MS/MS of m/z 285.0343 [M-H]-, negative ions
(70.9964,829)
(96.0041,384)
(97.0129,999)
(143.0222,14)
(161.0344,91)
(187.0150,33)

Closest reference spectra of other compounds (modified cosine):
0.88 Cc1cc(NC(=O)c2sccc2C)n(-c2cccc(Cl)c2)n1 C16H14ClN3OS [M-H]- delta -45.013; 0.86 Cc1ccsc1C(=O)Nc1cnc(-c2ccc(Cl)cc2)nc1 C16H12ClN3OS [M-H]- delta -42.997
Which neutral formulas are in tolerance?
C14H10N2O3S (+1.3 ppm), C12H12FO5P (+3.3 ppm), C12H15O4PS (-4.5 ppm), C13H15ClO3S (-5.1 ppm); 54 CHNOPSFCl formulas within 10 ppm
Which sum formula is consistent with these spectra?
C14H10N2O3S
Ring/double-bond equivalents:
11
Inferred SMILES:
Cc1ccsc1C(=O)Nc1cccc2c1C(=O)NC2=O
Which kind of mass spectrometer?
Bruker timsTOF Pro 2
CE:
60 eV
Collision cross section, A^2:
162.7
